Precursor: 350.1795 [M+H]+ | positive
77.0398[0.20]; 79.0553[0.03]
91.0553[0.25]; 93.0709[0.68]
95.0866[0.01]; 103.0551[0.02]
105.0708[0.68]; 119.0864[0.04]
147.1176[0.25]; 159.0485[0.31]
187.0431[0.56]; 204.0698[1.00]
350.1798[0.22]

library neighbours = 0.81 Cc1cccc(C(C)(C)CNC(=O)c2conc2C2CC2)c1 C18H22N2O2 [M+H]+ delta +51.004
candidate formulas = C16H28FNO4S (-0.2 ppm), C15H26F2N3O2P (-2.4 ppm), C19H27NO3S (+3.0 ppm), C11H23N7O6 (+3.6 ppm), C14H27F4NO2S (+6.8 ppm); 36 CHNOPSFCl formulas within 10 ppm
formula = C19H27NO3S
precursor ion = C19H28NO3S+
diagnostic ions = 91.0553 = benzyl/tropylium; 77.0398 = phenyl
smiles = Cc1ccccc1CC(C)(C)NC(=O)C1CC12CCS(=O)(=O)CC2
instrument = Bruker timsTOF Pro 2
collision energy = 20/40/60 eV combined
ccs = 180.5
